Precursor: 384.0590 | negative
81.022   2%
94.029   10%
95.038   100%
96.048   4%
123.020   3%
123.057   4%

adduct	[M-H]-
formula	C19H16ClN3O2S
groups	amide; benzene ring; aryl chloride
smiles	Cc1ccc(=O)n(CC(=O)Nc2ccc(Sc3ccccc3Cl)cc2)n1
instrument	Bruker timsTOF Pro 2
collision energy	60 eV
ccs	199.6
